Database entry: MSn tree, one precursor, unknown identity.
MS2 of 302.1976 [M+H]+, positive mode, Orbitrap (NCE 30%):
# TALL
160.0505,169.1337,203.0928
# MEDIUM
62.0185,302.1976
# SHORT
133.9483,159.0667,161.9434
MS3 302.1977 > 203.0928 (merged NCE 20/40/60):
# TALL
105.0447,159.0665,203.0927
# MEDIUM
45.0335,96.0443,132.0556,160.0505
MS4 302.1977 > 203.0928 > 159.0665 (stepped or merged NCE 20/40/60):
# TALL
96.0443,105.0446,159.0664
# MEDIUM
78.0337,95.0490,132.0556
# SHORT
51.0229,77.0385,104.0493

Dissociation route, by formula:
C16H24N5O+ -(C6H13N)-> C10H11N4O+ -(C2H4O)-> C8H7N4+
- Assigned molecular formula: C16H23N5O
- Proposed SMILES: C1(C)CCCN(CCNC(=O)c2c(N)nn3ccccc23)C1
